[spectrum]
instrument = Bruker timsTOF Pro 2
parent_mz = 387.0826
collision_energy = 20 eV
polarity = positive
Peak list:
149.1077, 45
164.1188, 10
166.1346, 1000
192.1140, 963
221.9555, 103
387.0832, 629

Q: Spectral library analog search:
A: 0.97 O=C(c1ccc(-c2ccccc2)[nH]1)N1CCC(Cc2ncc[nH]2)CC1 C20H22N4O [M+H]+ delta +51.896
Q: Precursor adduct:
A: [M+H]+
Q: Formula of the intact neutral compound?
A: C18H19BrN4O
Q: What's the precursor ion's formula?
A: C18H20BrN4O+
Q: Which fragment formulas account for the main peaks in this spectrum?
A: 221.9555 C9H5BrNO+, 192.1140 C10H14N3O+, 166.1346 C9H16N3+
Q: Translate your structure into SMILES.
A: Cc1cc(C2CCN(C(=O)c3cc4ccc(Br)cc4[nH]3)CC2)[nH]n1
